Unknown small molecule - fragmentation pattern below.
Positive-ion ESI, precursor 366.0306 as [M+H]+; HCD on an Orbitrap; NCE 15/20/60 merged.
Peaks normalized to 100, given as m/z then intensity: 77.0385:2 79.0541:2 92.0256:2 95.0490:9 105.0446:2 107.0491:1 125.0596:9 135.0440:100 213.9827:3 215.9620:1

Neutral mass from [M+H]+: 366.0306 - 1.0073 = 365.0233 Da.
Taking C17H13Cl2NO4 from the 72 candidates at 5 ppm (+3.2 ppm error, RDBE 11).
What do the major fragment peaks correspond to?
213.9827 C9H6Cl2NO+, loss of C8H8O3
135.0440 C8H7O2+, loss of C9H7Cl2NO2; methylenedioxybenzyl or methoxybenzoyl
95.0490 C6H7O+, loss of C11H7Cl2NO3
Substructure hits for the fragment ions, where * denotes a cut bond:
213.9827 *CC1(*)C(=O)Nc2c(Cl)ccc(Cl)c21
135.0440 *C(=O)c1ccc(OC)cc1
95.0490 *Oc1ccc(*)cc1
The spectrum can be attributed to YK-4-279, C17H13Cl2NO4, c1(Cl)ccc(Cl)c2c1C(O)(CC(=O)c1ccc(OC)cc1)C(=O)N2.
Structural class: Organooxygen compounds / Carbonyl compounds
